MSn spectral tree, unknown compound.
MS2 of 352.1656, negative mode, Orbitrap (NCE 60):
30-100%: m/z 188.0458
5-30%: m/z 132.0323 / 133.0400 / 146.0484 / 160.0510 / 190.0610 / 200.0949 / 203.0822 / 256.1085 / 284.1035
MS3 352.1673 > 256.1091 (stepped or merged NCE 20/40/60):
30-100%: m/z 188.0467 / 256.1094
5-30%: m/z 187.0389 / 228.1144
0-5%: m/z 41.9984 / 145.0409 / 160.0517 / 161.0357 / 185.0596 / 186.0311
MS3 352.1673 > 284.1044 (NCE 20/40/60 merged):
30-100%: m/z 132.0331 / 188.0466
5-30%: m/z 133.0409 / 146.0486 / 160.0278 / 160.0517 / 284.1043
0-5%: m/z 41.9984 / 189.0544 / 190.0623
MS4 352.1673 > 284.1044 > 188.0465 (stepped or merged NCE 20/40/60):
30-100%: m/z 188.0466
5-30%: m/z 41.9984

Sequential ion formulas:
C20H22N3O3- -(C6H8O)-> C14H14N3O2-
C20H22N3O3- -(C5H8)-> C15H14N3O3- -(C6H8O)-> C9H6N3O2-
Adduct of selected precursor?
[M-H]-
Based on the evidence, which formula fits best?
C20H23N3O3
Putative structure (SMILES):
Cc1ccoc1CN(C)C(=O)c1ccc2c(c1)[nH]c(=O)n2C1CCCC1
